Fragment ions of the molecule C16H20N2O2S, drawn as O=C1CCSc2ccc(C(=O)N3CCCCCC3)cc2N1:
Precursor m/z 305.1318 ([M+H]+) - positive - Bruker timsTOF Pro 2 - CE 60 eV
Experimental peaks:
92.0502 <18> C6H6N+
94.9954 <30>
97.0107 <10>
98.0968 <12> C6H12N+
109.0111 <21> C6H5S+
117.0577 <42> C8H7N+
122.0062 <100> C6H4NS+
122.9906 <27>
123.0271 <21> C7H7S+
124.0217 <63> C6H6NS+
133.0116 <15> C8H5S+
136.0221 <50> C7H6NS+
149.0304 <15> C8H7NS+
150.0017 <25> C7H4NOS+
150.0372 <31> C8H8NS+
151.0086 <15> C7H5NOS+
151.0218 <68> C8H7OS+
152.0180 <47> C7H6NOS+
178.0325 <27> C9H8NOS+
206.0278 <48> C10H8NO2S+
CCS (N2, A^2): 175.7
